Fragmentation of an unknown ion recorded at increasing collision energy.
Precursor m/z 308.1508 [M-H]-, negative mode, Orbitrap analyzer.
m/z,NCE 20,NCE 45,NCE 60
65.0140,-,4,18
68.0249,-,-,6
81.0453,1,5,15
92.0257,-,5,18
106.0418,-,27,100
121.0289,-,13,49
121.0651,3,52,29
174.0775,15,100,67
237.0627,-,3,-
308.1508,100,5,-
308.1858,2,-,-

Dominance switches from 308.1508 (C17H18N5O-) to 106.0418 (C5H4N3-) across the collision energy range.
What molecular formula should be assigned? C17H19N5O. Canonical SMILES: COc1cccc(CCNc2cc(-n3ccnc3C)ncn2)c1.
